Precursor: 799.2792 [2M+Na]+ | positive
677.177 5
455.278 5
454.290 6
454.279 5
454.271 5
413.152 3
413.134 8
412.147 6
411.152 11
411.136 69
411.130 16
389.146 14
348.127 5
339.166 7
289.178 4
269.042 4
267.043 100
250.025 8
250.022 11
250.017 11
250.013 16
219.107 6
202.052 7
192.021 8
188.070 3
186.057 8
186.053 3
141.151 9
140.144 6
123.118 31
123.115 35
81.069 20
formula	C20H24N2O4S
fragments	267.043 C11H11N2O4S+, 250.017 C11H8NO4S+, 140.144 C9H18N+, 123.118 C9H15+, 81.069 C6H9+
smiles	CC(NS(=O)(=O)c1ccc(NC(=O)c2ccco2)cc1)C1CC2CCC1C2
instrument	Bruker timsTOF Pro 2
collision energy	60 eV
ccs	293.5
